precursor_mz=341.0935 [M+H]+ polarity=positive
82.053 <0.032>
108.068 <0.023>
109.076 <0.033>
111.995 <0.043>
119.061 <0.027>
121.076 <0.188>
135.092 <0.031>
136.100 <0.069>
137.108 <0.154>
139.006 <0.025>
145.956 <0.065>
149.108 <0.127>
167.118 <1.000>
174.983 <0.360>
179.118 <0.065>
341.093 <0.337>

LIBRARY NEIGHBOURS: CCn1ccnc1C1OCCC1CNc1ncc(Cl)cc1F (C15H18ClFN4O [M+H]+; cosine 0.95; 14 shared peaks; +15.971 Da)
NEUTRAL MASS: 340.0858
FORMULA: C15H18Cl2N4O
FRAGMENTS: 179.118 C10H15N2O+; 174.983 C6H5Cl2N2+; 167.118 C9H15N2O+; 149.108 C9H13N2+; 145.956 C5H2Cl2N+; 137.108 C8H13N2+; 136.100 C8H12N2+; 121.076 C7H9N2+
GROUPS: pyridine, imidazole, aryl chloride
SMILES: CCn1ccnc1C1OCCC1CNc1ncc(Cl)cc1Cl
INSTRUMENT: Bruker timsTOF Pro 2
COLLISION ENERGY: 20/40/60 eV combined
CCS: 176.0
